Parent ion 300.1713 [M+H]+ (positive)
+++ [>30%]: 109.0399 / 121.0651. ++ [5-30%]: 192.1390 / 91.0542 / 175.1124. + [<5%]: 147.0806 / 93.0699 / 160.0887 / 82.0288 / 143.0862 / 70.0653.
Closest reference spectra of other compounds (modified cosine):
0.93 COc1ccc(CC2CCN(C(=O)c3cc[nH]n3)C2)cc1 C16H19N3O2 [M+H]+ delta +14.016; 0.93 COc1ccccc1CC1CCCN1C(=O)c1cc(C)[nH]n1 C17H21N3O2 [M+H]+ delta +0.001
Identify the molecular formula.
C17H21N3O2
SMILES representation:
COc1ccccc1CC1CCCN1C(=O)c1cn[nH]c1C
Identity:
4-{2-[(2-methoxyphenyl)methyl]pyrrolidine-1-carbonyl}-5-methyl-1H-pyrazole
MS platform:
Bruker timsTOF Pro 2
Collision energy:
40 eV
CCS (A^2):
168.9
